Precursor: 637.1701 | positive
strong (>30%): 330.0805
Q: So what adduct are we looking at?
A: [2M+Na]+
Q: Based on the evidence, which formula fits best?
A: C12H16ClF2N3O2
Q: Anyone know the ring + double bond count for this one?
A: 5
Q: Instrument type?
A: Bruker timsTOF Pro 2
Q: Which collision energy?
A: 20/40/60 eV combined
Q: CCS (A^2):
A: 237.3
